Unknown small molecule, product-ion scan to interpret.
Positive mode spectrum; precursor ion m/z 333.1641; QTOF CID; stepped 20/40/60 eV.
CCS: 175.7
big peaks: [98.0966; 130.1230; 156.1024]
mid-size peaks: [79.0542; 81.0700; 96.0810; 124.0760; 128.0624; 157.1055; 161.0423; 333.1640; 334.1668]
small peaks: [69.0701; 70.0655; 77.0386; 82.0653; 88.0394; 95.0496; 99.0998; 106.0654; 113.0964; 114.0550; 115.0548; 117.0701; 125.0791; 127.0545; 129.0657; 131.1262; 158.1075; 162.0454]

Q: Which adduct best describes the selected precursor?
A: [M+H]+
Q: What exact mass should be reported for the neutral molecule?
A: 332.1558
Q: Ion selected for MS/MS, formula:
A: C18H25N2O2S+
Q: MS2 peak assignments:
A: 156.1024 C8H14NO2+; 130.1230 C7H16NO+; 98.0966 C6H12N+
Q: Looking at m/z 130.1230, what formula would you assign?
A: C7H16NO+
Q: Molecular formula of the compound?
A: C18H24N2O2S
Q: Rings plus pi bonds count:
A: 8
Q: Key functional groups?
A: methoxy, urea, benzene ring, piperidine, thiophene
Q: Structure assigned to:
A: N-[2-(1-benzothiophen-3-yl)ethyl]-4-(methoxymethyl)piperidine-1-carboxamide
Q: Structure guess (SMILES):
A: COCC1CCN(C(=O)NCCc2csc3ccccc23)CC1
